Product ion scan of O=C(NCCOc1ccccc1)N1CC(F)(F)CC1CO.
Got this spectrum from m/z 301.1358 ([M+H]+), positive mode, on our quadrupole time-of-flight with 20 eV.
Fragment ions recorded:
120.0627	8
138.0733	100
164.0526	5
164.0720	3
207.0947	35
301.1364	25
CCS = 168.2
